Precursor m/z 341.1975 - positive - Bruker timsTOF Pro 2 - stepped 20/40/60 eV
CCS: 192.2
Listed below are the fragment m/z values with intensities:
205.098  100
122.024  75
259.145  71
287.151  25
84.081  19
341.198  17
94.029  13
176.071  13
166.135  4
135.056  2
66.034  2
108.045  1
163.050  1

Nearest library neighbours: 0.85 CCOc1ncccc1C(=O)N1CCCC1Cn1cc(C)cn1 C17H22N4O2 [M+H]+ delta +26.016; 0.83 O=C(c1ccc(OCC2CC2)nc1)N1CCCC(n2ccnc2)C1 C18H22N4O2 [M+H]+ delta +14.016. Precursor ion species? [M+H]+. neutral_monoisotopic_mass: 340.1899. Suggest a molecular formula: C19H24N4O2. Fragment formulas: 259.145 C15H19N2O2+; 205.098 C11H13N2O2+; 122.024 C6H4NO2+. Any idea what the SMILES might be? C(=O)(c1ccc(OCC2CC2)nc1)N1CCCC1Cn1cc(C)cn1. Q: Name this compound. 2-(cyclopropylmethoxy)-5-{2-[(4-methyl-1H-pyrazol-1-yl)methyl]pyrrolidine-1-carbonyl}pyridine.
